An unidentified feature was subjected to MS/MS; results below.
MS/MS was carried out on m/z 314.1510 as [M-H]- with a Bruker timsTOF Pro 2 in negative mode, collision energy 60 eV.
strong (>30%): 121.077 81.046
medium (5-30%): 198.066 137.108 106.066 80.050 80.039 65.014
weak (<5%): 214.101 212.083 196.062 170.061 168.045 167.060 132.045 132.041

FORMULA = C17H21N3O3
GROUPS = carboxylic acid, amide, benzene ring, pyrazole
SMILES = Cc1c(C(=O)Nc2ccccc2CC(=O)O)cnn1C(C)(C)C
NAME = 2-[2-(1-tert-butyl-5-methyl-1H-pyrazole-4-amido)phenyl]acetic acid
